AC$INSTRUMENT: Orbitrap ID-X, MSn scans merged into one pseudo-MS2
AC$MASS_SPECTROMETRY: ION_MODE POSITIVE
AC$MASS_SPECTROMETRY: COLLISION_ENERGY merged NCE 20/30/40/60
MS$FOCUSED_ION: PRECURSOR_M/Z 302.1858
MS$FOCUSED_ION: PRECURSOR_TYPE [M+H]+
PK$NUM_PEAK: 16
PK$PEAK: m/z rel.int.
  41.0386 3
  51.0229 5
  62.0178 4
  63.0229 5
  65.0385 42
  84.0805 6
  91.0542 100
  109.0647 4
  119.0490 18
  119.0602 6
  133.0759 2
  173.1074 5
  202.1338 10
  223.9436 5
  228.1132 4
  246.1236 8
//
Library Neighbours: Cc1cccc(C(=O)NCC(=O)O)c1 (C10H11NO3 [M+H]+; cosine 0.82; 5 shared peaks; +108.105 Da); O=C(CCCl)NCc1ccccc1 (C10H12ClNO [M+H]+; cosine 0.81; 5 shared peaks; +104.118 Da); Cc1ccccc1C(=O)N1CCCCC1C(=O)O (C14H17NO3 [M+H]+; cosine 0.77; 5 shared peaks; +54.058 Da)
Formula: C17H23N3O2
Fragments: 119.0490 C8H7O+; 91.0542 C7H7+; 65.0385 C5H5+
Class: Toluenes
Smiles: Cc1ccc(C(=O)N2CCN(C(=O)CN3CCCC3)C2)cc1
